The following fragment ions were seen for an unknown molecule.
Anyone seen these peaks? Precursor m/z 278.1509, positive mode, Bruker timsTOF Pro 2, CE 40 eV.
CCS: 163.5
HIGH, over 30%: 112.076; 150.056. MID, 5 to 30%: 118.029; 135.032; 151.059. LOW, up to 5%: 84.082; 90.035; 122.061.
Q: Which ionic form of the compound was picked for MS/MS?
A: [M+H]+
Q: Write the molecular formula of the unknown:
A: C14H19N3O3
Q: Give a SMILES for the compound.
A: COc1ccc(CC(=O)NCCN2CCCC2=O)nc1
Q: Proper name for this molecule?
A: 2-(5-methoxypyridin-2-yl)-N-[2-(2-oxopyrrolidin-1-yl)ethyl]acetamide
